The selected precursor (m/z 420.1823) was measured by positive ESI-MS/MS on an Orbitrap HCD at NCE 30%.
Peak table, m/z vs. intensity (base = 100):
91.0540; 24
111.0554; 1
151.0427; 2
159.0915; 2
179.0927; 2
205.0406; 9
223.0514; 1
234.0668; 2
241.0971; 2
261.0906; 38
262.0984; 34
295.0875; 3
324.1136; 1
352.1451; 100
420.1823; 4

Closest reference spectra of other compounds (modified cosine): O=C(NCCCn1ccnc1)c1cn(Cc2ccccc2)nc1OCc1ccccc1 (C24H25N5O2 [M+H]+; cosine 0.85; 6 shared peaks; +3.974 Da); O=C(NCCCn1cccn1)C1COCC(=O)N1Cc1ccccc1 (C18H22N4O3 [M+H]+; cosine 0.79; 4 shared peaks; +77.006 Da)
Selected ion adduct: [M+H]+
How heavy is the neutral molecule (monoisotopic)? 419.1758
MolecularFormula: C23H22FN5O2
Fragment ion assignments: 352.1451 C20H19FN3O2+; 262.0984 C13H13FN3O2+; 205.0406 C10H6FN2O2+; 91.0540 C7H7+
Inferred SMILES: O=C(NCCCn1ccnc1)c1nn(-c2ccc(F)cc2)cc1OCc1ccccc1
